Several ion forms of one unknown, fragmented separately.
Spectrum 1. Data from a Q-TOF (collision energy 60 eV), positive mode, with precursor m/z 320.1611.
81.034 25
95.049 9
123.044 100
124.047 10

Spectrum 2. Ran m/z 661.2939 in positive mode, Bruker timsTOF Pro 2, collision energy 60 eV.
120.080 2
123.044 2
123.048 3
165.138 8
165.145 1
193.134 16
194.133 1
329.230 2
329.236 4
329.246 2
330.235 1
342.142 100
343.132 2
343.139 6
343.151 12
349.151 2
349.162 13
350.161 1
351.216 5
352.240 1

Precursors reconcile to 319.1538 from 320.1611 as [M+H]+, 319.1523 from 661.2939 as [2M+Na]+.
Formula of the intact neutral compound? C16H21N3O4
Annotate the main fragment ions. from the [M+H]+ precursor, 123.044 C7H7O2+; 95.049 C6H7O+; 81.034 C5H5O+
Name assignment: 4-(2,5-dimethylfuran-3-carbonyl)-3-[5-(propan-2-yl)-1,3,4-oxadiazol-2-yl]morpholine
Inferred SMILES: Cc1cc(C(=O)N2CCOCC2c2nnc(C(C)C)o2)c(C)o1
